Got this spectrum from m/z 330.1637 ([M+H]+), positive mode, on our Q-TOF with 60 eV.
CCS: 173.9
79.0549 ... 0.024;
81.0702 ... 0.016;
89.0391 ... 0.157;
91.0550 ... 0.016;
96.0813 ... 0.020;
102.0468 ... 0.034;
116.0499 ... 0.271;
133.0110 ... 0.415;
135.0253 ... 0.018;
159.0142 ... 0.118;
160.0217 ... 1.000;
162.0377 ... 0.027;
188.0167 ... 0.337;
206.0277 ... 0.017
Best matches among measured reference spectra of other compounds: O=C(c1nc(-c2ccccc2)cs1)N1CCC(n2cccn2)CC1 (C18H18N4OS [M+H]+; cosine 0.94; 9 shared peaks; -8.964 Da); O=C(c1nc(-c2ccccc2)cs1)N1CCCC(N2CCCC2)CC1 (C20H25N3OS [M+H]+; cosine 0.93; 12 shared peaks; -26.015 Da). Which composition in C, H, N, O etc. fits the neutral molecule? C18H23N3OS. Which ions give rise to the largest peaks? 188.0167 C10H6NOS+; 160.0217 C9H6NS+; 159.0142 C9H5NS+. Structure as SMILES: CN(C)C1CCCN(C(=O)c2nc(-c3ccccc3)cs2)CC1. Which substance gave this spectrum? N,N-dimethyl-1-(4-phenyl-1,3-thiazole-2-carbonyl)azepan-4-amine.
